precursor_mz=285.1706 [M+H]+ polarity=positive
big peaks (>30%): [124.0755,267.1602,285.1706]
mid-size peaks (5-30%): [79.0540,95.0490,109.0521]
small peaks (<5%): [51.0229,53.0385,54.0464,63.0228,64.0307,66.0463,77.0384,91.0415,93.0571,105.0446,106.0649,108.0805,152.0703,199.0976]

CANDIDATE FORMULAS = C16H28S2 (+0.3 ppm), C8H24N6O3S (+0.9 ppm), C16H20N4O (-1.4 ppm), C11H20F4N4 (+3.2 ppm), C15H24O5 (+3.3 ppm); 9 CHNOPSFCl formulas within 5 ppm
FORMULA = C16H20N4O
FRAGMENTS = 267.1602 C16H19N4+; 106.0649 C7H8N+; 91.0415 C6H5N+
NEUTRAL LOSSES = H2O (water) to 267.1602
SMILES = CCc1ccnc(C(=O)Nc2cc(C3CCCC3)[nH]n2)c1
INSTRUMENT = Orbitrap ID-X, MSn scans merged into one pseudo-MS2
COLLISION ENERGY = NCE 20/40/45/60 merged
